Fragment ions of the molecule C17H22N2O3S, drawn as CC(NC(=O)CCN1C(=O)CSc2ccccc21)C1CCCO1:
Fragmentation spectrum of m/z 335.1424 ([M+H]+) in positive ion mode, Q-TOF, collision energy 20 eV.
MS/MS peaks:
# WEAK, below 5%
99.0807 [C6H11O+],150.0377 [C8H8NS+]
# MEDIUM, 5-30%
170.1179 [C9H16NO2+],178.0325 [C9H8NOS+]
# STRONG, above 30% of base peak
220.0430 [C11H10NO2S+],335.1424 [C17H23N2O3S+]
Ion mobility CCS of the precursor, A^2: 174.5
